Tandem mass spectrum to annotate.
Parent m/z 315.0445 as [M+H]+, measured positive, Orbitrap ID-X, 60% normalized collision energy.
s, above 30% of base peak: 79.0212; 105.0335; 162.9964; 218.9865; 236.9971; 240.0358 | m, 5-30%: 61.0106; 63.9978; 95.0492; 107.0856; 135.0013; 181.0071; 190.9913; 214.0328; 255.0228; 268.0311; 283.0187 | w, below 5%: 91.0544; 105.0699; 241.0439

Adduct [M+H]+ -> M = 315.0445 - 1.0073 = 314.0372 Da
5 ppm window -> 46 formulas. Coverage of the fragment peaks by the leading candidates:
C12H11FN2O5S -0.2 ppm, 100%
C10H13F2O7P +1.7 ppm, 89%
C15H10N2O4S +3.5 ppm, 100%
Result: C15H10N2O4S (+3.5 ppm, RDBE 12). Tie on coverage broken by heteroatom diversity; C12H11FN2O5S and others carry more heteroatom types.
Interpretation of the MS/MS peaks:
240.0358 C13H8N2OS+, loss of C2H3O3
236.9971 C9H5N2O4S+, loss of benzene (C6H6)
218.9865 C9H3N2O3S+, loss of C6H8O
162.9964 C7H3N2OS+, loss of C8H8O3
105.0335 C7H5O+, loss of C8H6N2O3S; benzoyl
Fragment-to-structure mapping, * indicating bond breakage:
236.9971 *C(=O)c1sc2[nH]c(=O)c(C(=O)O)cc2c1N
218.9865 *C(=O)c1sc2[nH]c(=O)c(C(*)=O)cc2c1N
162.9964 *c1sc2[nH]c(=O)c(*)cc2c1N
105.0335 *C(=O)c1ccccc1
The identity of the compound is Nc1c(C(=O)c2ccccc2)sc2[nH]c(=O)c(C(=O)O)cc12, formula C15H10N2O4S.
Chemotaxonomic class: Organic oxygen compounds > Organooxygen compounds > Carbonyl compounds
